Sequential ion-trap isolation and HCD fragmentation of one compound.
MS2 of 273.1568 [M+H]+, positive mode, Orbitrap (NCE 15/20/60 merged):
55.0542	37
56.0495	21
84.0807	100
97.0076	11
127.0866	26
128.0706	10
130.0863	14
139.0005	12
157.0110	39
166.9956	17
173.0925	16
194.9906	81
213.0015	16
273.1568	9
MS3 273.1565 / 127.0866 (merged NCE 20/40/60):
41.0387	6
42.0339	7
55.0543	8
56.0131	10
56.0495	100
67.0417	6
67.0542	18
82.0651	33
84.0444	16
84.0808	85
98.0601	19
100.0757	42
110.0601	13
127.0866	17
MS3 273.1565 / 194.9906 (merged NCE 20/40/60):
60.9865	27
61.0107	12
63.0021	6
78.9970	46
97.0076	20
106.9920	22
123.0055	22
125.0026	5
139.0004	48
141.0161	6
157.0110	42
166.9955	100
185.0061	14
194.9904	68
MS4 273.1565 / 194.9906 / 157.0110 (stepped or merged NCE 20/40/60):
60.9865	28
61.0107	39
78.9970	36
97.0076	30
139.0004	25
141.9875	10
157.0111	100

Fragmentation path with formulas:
C11H21N4O4+, minus C5H10N2O3 gives C6H11N2O+
Question: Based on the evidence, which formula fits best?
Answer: C11H20N4O4
Question: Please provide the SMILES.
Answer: CC1(CCOC(=O)NCCCCC(N)C(=O)O)N=N1
